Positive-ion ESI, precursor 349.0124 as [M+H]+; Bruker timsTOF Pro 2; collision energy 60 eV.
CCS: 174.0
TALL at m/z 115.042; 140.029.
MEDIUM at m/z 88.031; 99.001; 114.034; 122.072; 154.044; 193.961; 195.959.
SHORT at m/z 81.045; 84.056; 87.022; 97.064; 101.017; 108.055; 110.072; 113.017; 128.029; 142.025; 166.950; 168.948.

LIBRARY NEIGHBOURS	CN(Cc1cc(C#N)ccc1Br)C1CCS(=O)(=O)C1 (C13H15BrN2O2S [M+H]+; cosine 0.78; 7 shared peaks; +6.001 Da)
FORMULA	C14H13BrN4S
FRAGMENTS	193.961 C8H5BrN+, 140.029 C5H6N3S+, 115.042 C8H5N+, 114.034 C8H4N+, 99.001 C3H3N2S+
SMILES	C=CCn1c(C)nnc1SCc1ccc(C#N)cc1Br
